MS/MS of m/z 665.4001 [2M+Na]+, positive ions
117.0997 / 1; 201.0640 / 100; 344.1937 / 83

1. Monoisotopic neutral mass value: 321.2052
2. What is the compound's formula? C17H27N3O3
3. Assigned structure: N1(C(=O)c2c(C)nc(C(C)C)[nH]c2=O)CCC(OCC(C)C)C1
4. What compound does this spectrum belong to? 6-methyl-5-[3-(2-methylpropoxy)pyrrolidine-1-carbonyl]-2-(propan-2-yl)-3,4-dihydropyrimidin-4-one
5. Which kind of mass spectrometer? Bruker timsTOF Pro 2
6. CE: 60 eV
7. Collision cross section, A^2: 267.3
